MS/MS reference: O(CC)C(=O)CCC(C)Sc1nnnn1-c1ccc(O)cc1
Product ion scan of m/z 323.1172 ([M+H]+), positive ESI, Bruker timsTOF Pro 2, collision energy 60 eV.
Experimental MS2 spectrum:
Mass	intensity [%]	label
79.0417	9.2
80.0499	11.3
81.0345	7.8	C5H5O+
83.0497	57.2	C5H7O+
101.0602	60.3	C5H9O2+
105.0448	8.1
108.0439	8.4
109.0528	57.4
134.0480	100.0
167.0285	8.9
CCS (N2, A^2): 175.9
